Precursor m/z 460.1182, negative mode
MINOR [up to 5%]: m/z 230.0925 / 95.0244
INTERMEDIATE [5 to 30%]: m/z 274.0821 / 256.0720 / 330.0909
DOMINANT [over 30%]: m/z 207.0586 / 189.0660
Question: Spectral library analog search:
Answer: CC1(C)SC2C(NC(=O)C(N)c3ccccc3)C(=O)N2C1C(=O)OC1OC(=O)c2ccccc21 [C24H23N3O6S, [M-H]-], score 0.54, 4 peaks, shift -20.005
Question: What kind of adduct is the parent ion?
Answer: [M-H]-
Question: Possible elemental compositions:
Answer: C21H23N3O7S (-0.4 ppm), C19H17F2N7O5 (-1.0 ppm), C27H18F3NO3 (+3.5 ppm), C24H23Cl2F2N3 (+3.8 ppm); 147 CHNOPSFCl formulas within 5 ppm
Question: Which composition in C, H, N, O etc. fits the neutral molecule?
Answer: C21H23N3O7S
Question: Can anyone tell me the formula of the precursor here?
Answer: C21H22N3O7S-
Question: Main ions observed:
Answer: 330.0909 C16H16N3O3S-, 274.0821 C13H12N3O4-, 256.0720 C13H10N3O3-, 230.0925 C12H12N3O2-
Question: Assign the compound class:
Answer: Organoheterocyclic compounds > Lactams > Beta lactams
Question: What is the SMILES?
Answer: Cc1oc(=O)oc1COC(=O)C1N2C(=O)C(NC(=O)C(N)c3ccccc3)C2SC1(C)C
Question: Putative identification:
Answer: Lenampicillin
Question: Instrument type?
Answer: Orbitrap ID-X
Question: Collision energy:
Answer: 20% (normalized)
